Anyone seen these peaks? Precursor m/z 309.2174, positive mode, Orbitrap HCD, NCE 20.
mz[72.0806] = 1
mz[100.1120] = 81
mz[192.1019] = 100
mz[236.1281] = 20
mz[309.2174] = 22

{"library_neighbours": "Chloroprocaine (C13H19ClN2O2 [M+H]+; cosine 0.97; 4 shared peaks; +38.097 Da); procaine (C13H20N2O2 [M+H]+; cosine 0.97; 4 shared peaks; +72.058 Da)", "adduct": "[M+H]+", "formula": "C17H28N2O3", "fragments": "236.1281 C13H18NO3+; 192.1019 C11H14NO2+; 100.1120 C6H14N+", "name": "Oxybuprocaine", "smiles": "CCCCOc1cc(C(=O)OCCN(CC)CC)ccc1N"}
